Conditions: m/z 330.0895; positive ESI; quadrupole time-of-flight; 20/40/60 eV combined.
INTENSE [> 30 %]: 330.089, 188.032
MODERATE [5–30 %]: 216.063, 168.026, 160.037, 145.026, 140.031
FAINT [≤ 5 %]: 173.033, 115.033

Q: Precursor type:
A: [M+H]+
Q: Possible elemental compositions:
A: C18H16ClNO3 (+1.1 ppm), C8H16F5N3O3S (-3.1 ppm), C14H14F3N3OS (+3.8 ppm), C12H17ClN5O2P (+4.2 ppm); 74 CHNOPSFCl formulas within 10 ppm
Q: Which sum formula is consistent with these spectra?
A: C14H14F3N3OS
Q: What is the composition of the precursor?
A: C14H15F3N3OS+
Q: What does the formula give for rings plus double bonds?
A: 8
Q: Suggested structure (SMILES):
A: CCc1nnsc1C(=O)N(CC)c1ccc(C(F)(F)F)cc1
